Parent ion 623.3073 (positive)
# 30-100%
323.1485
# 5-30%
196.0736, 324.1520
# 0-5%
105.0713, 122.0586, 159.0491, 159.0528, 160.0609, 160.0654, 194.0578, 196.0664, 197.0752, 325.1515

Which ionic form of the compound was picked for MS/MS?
[2M+Na]+
Give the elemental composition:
C16H20N4O2
Structure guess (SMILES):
COC1CCN(C(=O)c2cn(CCc3ccccc3)nn2)C1
Instrument:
Bruker timsTOF Pro 2
Collision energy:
60 eV
Collision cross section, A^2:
260.2
